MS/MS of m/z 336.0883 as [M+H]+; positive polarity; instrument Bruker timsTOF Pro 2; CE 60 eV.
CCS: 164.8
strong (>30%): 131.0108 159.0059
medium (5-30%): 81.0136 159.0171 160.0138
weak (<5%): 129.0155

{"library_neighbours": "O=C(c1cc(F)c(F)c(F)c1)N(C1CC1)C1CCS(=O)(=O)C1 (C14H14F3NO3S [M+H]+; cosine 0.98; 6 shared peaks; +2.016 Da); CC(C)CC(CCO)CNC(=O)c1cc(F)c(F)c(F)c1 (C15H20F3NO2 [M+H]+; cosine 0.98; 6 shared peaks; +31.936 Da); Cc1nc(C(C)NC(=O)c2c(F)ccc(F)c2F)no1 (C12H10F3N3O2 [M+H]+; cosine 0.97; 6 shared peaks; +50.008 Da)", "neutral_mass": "335.0803", "formula": "C14H16F3NO3S", "smiles": "CC(CS(C)(=O)=O)N(C(=O)c1cc(F)c(F)c(F)c1)C1CC1"}
